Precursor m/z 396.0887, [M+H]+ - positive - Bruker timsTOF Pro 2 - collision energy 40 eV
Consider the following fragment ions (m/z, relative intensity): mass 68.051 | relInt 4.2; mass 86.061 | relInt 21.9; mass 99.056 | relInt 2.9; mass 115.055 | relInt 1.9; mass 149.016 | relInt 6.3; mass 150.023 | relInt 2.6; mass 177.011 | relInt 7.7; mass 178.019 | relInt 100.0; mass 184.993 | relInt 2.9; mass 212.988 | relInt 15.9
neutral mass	395.0803
precursor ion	C18H20Cl2N3O3+
fragments	212.988 C10H7Cl2O+, 177.011 C10H6ClO+, 86.061 C4H8NO+
formula	C18H19Cl2N3O3
rdbe	10
groups	amide; alcohol; benzene ring; pyrrolidine; aryl chloride
smiles	CCc1nnc(C2CC(O)CN2C(=O)C2CC2c2ccc(Cl)cc2Cl)o1
name	(3R,5R)-1-[2-(2,4-dichlorophenyl)cyclopropanecarbonyl]-5-(5-ethyl-1,3,4-oxadiazol-2-yl)pyrrolidin-3-ol
